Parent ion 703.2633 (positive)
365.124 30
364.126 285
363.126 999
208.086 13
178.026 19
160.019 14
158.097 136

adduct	[2M+Na]+
formula	C18H20N4OS
smiles	CC(C)(NC(=O)CCc1cccs1)c1cn(-c2ccccc2)nn1
instrument	Bruker timsTOF Pro 2
collision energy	60 eV
ccs	257.3
